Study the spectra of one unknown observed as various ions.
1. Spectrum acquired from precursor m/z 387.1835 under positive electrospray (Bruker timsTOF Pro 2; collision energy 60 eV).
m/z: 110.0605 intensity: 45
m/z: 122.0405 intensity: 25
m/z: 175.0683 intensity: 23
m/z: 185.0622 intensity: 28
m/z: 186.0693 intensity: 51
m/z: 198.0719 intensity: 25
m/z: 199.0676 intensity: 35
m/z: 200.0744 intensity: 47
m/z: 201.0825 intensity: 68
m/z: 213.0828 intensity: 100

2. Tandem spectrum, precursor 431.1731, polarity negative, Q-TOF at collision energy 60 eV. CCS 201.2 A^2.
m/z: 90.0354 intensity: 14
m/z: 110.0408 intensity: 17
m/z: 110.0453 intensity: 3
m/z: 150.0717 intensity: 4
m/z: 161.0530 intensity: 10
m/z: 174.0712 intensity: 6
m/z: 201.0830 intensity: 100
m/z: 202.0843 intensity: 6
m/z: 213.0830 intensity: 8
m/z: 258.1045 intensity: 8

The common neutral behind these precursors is 386.1762 from 387.1835 as [M+H]+, 386.1749 from 431.1731 as [M+HCOO]-.
Formula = C20H23FN4O3
Fragments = from the [M+H]+ precursor, 213.0828 C13H10FN2+; 201.0825 C12H10FN2+; 200.0744 C12H9FN2+; 199.0676 C12H8FN2+; 110.0605 C6H8NO+
Smiles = CN1C(=O)CC(CNC(=O)C2CCOC2)C1c1cnn(-c2ccc(F)cc2)c1
